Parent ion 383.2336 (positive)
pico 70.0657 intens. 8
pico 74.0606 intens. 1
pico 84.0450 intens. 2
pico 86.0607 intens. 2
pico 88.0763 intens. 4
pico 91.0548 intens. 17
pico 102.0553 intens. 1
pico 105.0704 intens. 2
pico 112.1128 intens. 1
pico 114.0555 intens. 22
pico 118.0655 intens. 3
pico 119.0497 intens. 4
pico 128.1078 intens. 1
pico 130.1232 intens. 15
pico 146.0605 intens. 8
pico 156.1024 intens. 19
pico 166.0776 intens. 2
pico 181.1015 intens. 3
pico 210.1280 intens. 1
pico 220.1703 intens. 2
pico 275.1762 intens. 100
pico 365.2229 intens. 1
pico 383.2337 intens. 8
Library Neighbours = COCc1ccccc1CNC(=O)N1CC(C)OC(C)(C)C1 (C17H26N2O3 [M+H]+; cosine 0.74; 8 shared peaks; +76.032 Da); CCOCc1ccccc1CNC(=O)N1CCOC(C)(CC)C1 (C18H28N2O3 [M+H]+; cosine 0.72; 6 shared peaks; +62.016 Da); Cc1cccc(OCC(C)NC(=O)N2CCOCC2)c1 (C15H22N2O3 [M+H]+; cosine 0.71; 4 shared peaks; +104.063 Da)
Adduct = [M+H]+
Neutral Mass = 382.2256
Formula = C23H30N2O3
Smiles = CC1CCN(C(=O)NCc2ccccc2COCc2ccccc2)CC(C)O1
Instrument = Bruker timsTOF Pro 2
Collision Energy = 20/40/60 eV combined
Ccs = 191.8
